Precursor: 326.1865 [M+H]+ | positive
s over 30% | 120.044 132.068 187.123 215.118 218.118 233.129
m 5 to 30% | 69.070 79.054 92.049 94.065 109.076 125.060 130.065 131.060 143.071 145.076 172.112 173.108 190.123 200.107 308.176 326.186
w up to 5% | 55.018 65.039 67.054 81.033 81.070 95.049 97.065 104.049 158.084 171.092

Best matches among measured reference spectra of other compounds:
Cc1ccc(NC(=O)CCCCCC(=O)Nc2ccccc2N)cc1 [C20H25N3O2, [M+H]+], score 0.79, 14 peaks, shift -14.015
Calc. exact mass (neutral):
325.1790
What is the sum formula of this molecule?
C19H23N3O2
Interpreted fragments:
233.129 C13H17N2O2+; 218.118 C13H16NO2+; 215.118 C13H15N2O+; 187.123 C12H15N2+; 132.068 C8H8N2+
Class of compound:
Anilides
SMILES:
Nc1ccccc1NC(=O)CCCCCC(=O)Nc1ccccc1
Instrument:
Orbitrap ID-X, MSn scans merged into one pseudo-MS2
Energy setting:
stepped or merged NCE 20/30/40/60
